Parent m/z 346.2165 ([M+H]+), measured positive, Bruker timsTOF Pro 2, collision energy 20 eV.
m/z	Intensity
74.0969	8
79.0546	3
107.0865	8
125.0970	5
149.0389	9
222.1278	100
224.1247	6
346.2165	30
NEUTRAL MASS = 345.2086
CANDIDATE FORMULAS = C16H31N3O3S (+1.8 ppm), C21H28FNO2 (-3.4 ppm), C12H30F2N5O2P (-3.8 ppm), C16H28FN3O4 (+8.2 ppm); 24 CHNOPSFCl formulas within 10 ppm
FORMULA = C16H31N3O3S
PRECURSOR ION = C16H32N3O3S+
GROUPS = amide; sulfonamide; piperazine
SMILES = C1CN(C(=O)CCC2CCCC2)CCN1S(=O)(=O)N(CC)CC
